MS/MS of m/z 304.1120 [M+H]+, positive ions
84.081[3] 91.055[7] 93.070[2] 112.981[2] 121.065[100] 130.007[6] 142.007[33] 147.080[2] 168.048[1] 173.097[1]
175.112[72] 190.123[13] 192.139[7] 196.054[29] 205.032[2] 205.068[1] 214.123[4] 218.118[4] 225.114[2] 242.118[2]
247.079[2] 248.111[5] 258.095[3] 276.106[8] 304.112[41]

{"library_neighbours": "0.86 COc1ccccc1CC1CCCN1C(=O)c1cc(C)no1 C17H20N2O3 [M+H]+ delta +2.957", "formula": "C15H17N3O2S", "diagnostic_ions": "91.055 = benzyl/tropylium", "rdbe": "9", "groups": "amide; methoxy; benzene ring; pyrrolidine", "smiles": "COc1ccccc1CC1CCCN1C(=O)c1csnn1", "name": "4-{2-[(2-methoxyphenyl)methyl]pyrrolidine-1-carbonyl}-1,2,3-thiadiazole", "instrument": "Bruker timsTOF Pro 2", "collision_energy": "20 eV", "ccs": "166.6"}
